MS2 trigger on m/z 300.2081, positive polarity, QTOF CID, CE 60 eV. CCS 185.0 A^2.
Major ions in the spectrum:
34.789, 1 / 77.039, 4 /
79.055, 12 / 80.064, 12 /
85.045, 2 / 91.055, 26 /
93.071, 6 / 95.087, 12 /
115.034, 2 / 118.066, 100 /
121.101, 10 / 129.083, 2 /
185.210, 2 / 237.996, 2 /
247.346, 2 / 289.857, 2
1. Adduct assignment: [M+H-H2O]+
2. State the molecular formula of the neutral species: C18H27N3O2
3. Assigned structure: CC(=O)Nc1ccc(C)cc1NCC(=O)NC1CCCCC1C
4. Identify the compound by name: 2-[(2-acetamido-5-methylphenyl)amino]-N-(2-methylcyclohexyl)acetamide
